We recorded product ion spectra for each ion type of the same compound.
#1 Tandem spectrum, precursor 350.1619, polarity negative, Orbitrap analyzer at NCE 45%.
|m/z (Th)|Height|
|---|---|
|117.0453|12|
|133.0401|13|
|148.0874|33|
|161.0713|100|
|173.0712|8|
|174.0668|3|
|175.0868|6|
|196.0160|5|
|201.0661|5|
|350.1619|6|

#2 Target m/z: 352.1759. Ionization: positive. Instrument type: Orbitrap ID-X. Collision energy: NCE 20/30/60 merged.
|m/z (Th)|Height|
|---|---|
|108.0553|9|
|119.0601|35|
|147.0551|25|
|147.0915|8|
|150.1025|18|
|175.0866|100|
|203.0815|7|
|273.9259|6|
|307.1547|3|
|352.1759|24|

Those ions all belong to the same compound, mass 351.1692 from 350.1619 as [M-H]-, 351.1686 from 352.1759 as [M+H]+.
Elemental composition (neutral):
C19H21N5O2
Peak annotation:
from the [M-H]- precursor, 173.0712 C10H9N2O-, 161.0713 C9H9N2O-, 148.0874 C8H10N3-, 133.0401 C7H5N2O-, 117.0453 C7H5N2-
Give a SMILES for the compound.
CCn1c(=O)n(CC(=O)Nc2cnc(CC3CC3)nc2)c2ccccc21
